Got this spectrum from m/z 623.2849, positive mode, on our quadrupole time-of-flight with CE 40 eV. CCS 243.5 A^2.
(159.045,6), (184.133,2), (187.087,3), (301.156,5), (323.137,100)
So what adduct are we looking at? [2M+Na]+
Exact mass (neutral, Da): 300.1474
So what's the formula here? C17H20N2O3
Looking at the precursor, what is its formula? C34H40N4NaO6+
Proposed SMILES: CN(C(=O)c1c(C)oc2ccccc12)C1CCCCNC1=O
